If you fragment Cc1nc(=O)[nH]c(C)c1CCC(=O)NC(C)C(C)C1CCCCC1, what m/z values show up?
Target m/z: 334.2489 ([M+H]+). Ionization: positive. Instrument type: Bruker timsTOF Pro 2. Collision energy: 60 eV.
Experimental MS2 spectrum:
137.072  100.0% | 95.061  9.4% | 96.045  9.3% | 179.082  9.3% | 94.066  8.2%
151.087  7.4% | 109.076  6.9% | 108.082  2.6%
